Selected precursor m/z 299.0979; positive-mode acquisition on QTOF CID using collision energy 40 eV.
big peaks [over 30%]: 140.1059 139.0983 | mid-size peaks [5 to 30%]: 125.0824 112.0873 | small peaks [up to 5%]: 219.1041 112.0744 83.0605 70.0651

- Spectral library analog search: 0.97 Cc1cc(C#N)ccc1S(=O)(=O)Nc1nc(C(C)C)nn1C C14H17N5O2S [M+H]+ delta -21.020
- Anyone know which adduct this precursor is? [M+H]+
- What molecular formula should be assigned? C12H15FN4O2S
- Fragment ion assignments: 139.0983 C6H11N4+, 125.0824 C5H9N4+, 112.0873 C5H10N3+
- Which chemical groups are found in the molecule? sulfonamide, benzene ring, aryl fluoride
- Annotated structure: CC(C)c1nc(NS(=O)(=O)c2ccccc2F)n(C)n1
